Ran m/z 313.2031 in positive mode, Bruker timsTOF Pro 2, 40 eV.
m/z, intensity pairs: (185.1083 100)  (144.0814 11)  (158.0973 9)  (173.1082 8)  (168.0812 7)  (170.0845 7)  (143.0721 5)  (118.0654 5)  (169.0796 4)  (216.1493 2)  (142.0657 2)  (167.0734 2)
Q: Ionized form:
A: [M+H]+
Q: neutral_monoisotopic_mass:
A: 312.1950
Q: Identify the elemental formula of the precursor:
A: C18H25N4O+
Q: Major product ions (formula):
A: 185.1083 C12H13N2+, 173.1082 C11H13N2+, 170.0845 C11H10N2+, 168.0812 C12H10N+
Q: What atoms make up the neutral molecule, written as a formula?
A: C18H24N4O
Q: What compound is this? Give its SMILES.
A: Cc1nn(-c2ccccc2)c(C)c1CN(C)C(=O)NCC1CC1
